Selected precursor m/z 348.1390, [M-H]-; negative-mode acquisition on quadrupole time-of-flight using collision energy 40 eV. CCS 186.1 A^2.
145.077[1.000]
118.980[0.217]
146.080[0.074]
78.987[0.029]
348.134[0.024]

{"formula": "C17H23N3O3S", "name": "1-[4-(2-ethyl-1H-1,3-benzodiazol-1-yl)piperidin-1-yl]-2-methanesulfonylethan-1-one", "smiles": "CCc1nc2ccccc2n1C1CCN(C(=O)CS(C)(=O)=O)CC1"}
